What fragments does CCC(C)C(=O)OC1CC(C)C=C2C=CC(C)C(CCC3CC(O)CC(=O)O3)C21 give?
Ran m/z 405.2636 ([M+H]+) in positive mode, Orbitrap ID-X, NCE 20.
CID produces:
mass: [79.0542,107.0854,125.0597,143.0703,145.1012,157.1012,159.1167,169.1012,171.1169,173.1326,199.1481,201.1638,223.1482,225.1637,239.1793,243.1743,249.1635,267.1741,285.1848,303.1954]
relInt: [7,6,6,9,6,5,11,5,9,50,100,24,10,54,16,50,19,24,36,9]
